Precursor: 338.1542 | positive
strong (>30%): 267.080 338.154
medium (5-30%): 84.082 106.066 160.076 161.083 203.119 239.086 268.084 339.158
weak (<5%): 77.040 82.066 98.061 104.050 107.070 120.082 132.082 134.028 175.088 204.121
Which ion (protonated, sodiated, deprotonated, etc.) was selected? [M+H]+
Candidate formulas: C16H23N3O3S (+2.7 ppm), C12H22F2N5O2P (-2.9 ppm), C12H23N3O8 (-4.7 ppm), C17H24NO4P (+7.8 ppm); 47 CHNOPSFCl formulas within 10 ppm
MolecularFormula: C16H23N3O3S
Peak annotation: 267.080 C12H15N2O3S+; 239.086 C11H15N2O2S+; 203.119 C12H15N2O+; 161.083 C10H11NO+; 160.076 C10H10NO+; 134.028 C4H8NO2S+; 106.066 C7H8N+; 84.082 C5H10N+
Observed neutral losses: C4H9N (pyrrolidine) to 267.080
SMILES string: CCN(C1CCN(c2ccccc2)C1=O)S(=O)(=O)N1CCCC1
Instrument: Bruker timsTOF Pro 2
Energy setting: 20/40/60 eV combined
Collision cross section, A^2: 173.6
